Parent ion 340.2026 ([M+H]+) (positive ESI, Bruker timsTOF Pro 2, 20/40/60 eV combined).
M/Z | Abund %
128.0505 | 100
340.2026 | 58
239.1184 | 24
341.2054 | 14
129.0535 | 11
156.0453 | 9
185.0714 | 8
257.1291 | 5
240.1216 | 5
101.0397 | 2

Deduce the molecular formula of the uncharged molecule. C20H25N3O2
Write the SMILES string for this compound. CC1CN(C2CCN(C(=O)c3nccc4ccccc34)CC2)CCO1
Chemical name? 1-[4-(2-methylmorpholin-4-yl)piperidine-1-carbonyl]isoquinoline
